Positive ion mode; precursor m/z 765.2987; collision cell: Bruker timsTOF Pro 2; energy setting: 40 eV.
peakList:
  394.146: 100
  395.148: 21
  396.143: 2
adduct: [2M+Na]+
formula: C21H25NO3S
fragments: 394.146 C21H25NNaO3S+
